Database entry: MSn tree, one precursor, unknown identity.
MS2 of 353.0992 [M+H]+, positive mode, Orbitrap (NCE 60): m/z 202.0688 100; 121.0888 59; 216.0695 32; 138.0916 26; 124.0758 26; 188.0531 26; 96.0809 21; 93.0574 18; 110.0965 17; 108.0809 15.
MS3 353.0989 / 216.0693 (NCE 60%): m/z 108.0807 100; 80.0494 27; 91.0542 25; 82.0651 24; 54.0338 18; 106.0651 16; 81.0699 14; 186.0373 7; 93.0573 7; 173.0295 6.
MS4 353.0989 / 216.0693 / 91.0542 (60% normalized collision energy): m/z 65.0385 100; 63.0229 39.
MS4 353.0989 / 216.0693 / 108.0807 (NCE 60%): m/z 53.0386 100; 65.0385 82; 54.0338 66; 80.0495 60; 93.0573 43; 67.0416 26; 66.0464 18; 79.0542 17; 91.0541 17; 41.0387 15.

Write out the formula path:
C16H21N2O3S2+, minus C7H7NS gives C9H14NO3S+, minus C2H7NO3S gives C7H7+
C16H21N2O3S2+, minus C7H7NS gives C9H14NO3S+, minus C2H4O3S gives C7H10N+
Question: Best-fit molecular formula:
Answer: C16H20N2O3S2
Question: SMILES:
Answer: O=S1(=O)CC(O)C(N2CCC(c3nc4ccccc4s3)CC2)C1
